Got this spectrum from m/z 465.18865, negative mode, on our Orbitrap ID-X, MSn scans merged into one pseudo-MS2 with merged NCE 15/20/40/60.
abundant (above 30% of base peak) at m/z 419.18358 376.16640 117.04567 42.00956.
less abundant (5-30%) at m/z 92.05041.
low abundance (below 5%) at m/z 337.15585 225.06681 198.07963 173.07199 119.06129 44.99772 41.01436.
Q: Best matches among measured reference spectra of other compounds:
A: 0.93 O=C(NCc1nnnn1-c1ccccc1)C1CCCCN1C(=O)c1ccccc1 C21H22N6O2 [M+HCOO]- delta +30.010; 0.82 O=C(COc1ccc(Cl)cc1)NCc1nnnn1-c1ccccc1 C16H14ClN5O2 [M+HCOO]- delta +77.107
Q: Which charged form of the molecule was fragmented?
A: [M+HCOO]-
Q: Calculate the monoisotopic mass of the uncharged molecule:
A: 420.1910
Q: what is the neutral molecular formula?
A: C22H24N6O3
Q: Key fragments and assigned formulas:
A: 419.18358 C22H23N6O3-; 92.05041 C6H6N-
Q: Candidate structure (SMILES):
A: COc1ccc(C2C(C(=O)NCc3nnnn3-c3ccccc3)CCC(=O)N2C)cc1
